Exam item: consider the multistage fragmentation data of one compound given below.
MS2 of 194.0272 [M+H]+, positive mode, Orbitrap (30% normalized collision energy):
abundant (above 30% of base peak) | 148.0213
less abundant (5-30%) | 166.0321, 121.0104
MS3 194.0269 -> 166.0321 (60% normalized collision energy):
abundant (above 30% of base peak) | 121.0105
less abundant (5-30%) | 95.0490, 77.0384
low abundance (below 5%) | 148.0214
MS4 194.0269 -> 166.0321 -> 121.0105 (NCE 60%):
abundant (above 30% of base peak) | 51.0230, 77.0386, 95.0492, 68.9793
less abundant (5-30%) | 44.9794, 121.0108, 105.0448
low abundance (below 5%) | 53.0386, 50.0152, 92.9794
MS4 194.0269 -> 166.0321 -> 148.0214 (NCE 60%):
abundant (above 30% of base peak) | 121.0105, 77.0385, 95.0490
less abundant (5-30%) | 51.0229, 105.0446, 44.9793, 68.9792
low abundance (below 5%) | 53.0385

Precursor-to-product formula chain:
C9H8NO2S+ -(CO)-> C8H8NOS+ -(CH3NO)-> C7H5S+
C9H8NO2S+ -(CO)-> C8H8NOS+ -(H2O)-> C8H6NS+
1. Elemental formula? C9H7NO2S
2. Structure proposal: O=C(O)Cc1nsc2ccccc12
3. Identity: 1,2-Benzisothiazole-3-acetic acid
